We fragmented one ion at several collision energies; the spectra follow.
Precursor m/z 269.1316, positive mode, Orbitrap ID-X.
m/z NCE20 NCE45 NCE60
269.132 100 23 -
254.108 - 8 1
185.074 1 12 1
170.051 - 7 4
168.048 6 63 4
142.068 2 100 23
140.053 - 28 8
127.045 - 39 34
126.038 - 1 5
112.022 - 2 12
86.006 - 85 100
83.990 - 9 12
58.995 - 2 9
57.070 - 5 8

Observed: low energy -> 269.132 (C13H21N2O2S+) base peak; high energy -> 86.006 (C3H4NS+) base peak.
Question: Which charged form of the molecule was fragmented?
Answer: [M+H]+
Question: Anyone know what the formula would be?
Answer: C13H20N2O2S
Question: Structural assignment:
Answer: CC(C)(C)c1ncc(C(=O)NCC2CCCO2)s1
